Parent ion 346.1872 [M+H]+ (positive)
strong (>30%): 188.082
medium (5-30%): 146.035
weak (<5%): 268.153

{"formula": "C17H23N5O3", "precursor_ion": "C17H24N5O3+", "fragments": "188.082 C10H10N3O+; 146.035 C7H4N3O+", "smiles": "COCC(=O)N1CCN(C(=O)c2cnc3c(cnn3C(C)C)c2)CC1", "instrument": "Orbitrap ID-X", "collision_energy": "30% (normalized)"}
